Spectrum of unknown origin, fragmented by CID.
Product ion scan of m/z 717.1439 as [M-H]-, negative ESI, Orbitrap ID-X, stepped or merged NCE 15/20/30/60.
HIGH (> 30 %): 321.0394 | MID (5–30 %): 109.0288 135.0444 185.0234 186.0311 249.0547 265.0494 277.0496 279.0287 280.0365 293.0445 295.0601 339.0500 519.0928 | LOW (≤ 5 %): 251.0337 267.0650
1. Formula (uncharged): C36H30O16
2. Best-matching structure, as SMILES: O=C(C=Cc1ccc(O)c(O)c1C(=Cc1ccc(O)c(O)c1)C(=O)OC(Cc1ccc(O)c(O)c1)C(=O)O)OC(Cc1ccc(O)c(O)c1)C(=O)O
3. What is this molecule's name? Salvianolic acid E
4. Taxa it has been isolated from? Salvia miltiorrhiza
